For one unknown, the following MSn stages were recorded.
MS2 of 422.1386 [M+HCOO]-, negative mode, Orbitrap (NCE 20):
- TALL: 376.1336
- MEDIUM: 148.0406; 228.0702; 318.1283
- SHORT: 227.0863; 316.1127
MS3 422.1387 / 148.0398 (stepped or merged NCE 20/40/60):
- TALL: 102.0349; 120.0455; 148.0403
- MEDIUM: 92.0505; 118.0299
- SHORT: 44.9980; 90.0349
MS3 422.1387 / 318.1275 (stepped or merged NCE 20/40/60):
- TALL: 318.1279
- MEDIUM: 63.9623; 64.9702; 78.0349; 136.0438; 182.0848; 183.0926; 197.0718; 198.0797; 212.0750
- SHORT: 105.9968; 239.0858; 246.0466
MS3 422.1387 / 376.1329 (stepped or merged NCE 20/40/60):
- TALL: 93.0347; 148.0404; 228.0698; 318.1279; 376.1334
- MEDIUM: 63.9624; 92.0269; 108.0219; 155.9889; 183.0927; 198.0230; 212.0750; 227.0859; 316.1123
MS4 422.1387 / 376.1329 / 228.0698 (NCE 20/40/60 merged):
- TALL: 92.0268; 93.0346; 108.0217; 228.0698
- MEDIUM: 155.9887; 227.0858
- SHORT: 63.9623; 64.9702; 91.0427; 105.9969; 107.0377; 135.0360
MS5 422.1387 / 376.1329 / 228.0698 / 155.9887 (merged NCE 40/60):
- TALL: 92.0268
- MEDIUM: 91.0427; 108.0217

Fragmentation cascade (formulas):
C19H24N3O6S-, minus C11H18N2O4S gives C8H6NO2-
C19H24N3O6S-, minus C3H4O4 gives C16H20N3O2S-
C19H24N3O6S-, minus CH2O2 gives C18H22N3O4S-, minus C8H8N2O gives C10H14NO3S-, minus C4H10N gives C6H4O3S-
{"formula": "C18H23N3O4S", "smiles": "CCC(C)NS(=O)(=O)c1ccc(OCC(=O)NCc2ccncc2)cc1"}
